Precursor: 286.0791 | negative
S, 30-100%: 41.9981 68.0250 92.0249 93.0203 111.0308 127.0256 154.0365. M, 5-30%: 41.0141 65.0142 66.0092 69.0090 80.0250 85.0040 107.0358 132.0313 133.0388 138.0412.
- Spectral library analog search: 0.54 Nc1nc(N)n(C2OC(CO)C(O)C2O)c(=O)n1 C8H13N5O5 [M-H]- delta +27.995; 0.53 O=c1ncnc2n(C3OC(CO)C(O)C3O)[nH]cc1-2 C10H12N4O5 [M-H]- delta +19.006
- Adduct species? [M-H]-
- what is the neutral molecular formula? C9H13N5O6
- Assigned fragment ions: 111.0308 C3H3N4O-, 93.0203 C3HN4-, 41.9981 CNO-
- How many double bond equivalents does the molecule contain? 6
- Give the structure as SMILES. Nc1ncnc(NC2OC(CO)C(O)C2O)c1[N+](=O)[O-]
- Name: Clitocine
- Instrument: Orbitrap ID-X
- Energy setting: NCE 60%
